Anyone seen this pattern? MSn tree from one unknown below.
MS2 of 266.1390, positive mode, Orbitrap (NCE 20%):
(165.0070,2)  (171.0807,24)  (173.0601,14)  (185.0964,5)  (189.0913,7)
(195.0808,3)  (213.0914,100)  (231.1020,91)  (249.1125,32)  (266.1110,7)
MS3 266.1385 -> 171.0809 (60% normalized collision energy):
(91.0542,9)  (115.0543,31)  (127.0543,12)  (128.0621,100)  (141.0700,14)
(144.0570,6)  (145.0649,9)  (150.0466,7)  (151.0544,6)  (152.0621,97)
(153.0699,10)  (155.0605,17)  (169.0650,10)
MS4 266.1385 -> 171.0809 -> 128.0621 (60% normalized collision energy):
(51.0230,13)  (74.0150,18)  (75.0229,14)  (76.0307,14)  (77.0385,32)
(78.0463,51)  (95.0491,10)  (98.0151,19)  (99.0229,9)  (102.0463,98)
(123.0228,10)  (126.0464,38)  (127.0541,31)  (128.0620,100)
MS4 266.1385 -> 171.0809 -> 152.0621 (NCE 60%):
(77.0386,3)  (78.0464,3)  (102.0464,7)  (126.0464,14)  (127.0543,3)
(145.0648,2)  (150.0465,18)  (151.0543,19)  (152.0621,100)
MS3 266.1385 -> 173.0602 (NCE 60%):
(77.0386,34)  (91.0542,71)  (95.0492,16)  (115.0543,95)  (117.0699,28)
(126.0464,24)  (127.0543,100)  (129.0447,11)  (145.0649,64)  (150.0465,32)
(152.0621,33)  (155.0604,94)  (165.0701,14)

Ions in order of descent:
C14H20NO4+ -(C2H9NO3)-> C12H11O+ -(C2H3O)-> C10H8+
C14H20NO4+ -(C2H9NO3)-> C12H11O+ -(H3O)-> C12H8+
C14H20NO4+ -(C3H11NO2)-> C11H9O2+
Ion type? [M+NH4]+. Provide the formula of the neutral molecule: C14H16O4. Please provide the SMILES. CC(=O)CCCC1Cc2cccc(O)c2C(=O)O1. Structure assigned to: 3-(4-Oxopentyl)-8-hydroxy-3,4-dihydro-1H-2-benzopyran-1-one. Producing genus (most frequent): Penicillium.
